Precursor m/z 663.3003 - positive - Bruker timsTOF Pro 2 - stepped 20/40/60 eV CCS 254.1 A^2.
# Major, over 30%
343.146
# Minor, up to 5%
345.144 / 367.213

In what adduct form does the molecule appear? [2M+Na]+. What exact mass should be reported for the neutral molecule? 320.1558. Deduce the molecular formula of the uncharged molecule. C17H24N2O2S. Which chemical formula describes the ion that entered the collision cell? C34H48N4NaO4S2+.
